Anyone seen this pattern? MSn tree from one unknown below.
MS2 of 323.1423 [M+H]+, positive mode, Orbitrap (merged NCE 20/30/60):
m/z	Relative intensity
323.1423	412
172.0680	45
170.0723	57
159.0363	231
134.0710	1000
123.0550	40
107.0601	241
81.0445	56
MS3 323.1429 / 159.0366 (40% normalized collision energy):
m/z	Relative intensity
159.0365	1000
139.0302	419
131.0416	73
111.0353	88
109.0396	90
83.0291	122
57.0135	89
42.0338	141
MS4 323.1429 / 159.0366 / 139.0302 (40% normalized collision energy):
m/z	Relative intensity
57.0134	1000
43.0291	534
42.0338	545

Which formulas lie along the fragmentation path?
C14H17F2N6O+, minus C8H12N4 gives C6H5F2N2O+, minus FH gives C6H4FN2O+
Formula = C14H16F2N6O
Smiles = N1(c2cnccn2)CC(N(C)C(=O)c2cn(C)nc2C(F)F)C1
